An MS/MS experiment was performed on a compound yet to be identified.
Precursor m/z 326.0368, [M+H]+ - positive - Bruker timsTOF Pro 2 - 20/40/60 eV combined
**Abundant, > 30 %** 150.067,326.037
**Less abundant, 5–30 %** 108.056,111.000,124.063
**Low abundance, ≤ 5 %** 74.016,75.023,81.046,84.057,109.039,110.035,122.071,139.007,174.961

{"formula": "C13H12ClN3O3S", "smiles": "Cc1cc(=O)n2c(n1)N(S(=O)(=O)c1ccc(Cl)cc1)CC2"}
